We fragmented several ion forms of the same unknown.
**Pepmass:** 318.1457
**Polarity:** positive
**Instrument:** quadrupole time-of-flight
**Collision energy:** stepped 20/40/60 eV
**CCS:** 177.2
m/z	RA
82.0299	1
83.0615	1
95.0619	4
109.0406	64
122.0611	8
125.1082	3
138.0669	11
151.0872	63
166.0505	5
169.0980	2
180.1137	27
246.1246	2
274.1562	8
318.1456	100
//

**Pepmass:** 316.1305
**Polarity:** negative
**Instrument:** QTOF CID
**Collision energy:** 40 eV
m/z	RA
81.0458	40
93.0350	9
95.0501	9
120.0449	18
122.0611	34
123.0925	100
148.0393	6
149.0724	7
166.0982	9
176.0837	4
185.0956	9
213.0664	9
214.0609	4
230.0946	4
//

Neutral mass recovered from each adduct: 317.1384 from 318.1457 as [M+H]+, 317.1378 from 316.1305 as [M-H]-.
{"formula": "C16H19N3O4", "fragments": "from the [M-H]- precursor, 123.0925 C7H11N2-, 122.0611 C7H8NO-, 120.0449 C7H6NO-, 95.0501 C6H7O-, 81.0458 C4H5N2-", "smiles": "CCCn1ncc(C(=O)N2CCc3occc3C2C(=O)O)c1C"}
